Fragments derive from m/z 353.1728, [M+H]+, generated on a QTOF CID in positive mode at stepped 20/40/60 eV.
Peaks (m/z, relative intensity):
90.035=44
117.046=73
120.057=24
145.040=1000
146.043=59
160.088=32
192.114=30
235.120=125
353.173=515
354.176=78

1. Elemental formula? C18H20N6O2
2. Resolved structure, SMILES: c1ccn2ncc(C(=O)NCC3CC(OC)CN3c3ccncn3)c2c1
3. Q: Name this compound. N-{[(2R,4R)-4-methoxy-1-(pyrimidin-4-yl)pyrrolidin-2-yl]methyl}pyrazolo[1,5-a]pyridine-3-carboxamide
